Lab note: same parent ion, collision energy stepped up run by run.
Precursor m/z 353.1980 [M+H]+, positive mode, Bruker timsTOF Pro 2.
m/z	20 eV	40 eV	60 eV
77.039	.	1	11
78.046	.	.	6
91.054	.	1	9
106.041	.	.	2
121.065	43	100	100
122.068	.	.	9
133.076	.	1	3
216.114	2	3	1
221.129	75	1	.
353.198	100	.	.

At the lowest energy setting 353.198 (C20H25N4O2+) is the base peak; at the highest, 121.065 (C8H9O+) is.
fragments	221.129 C12H17N2O2+, 121.065 C8H9O+, 77.039 C6H5+
formula	C20H24N4O2
smiles	COc1ccc(CNC(=O)NCCCn2c(C)nc3ccccc32)cc1
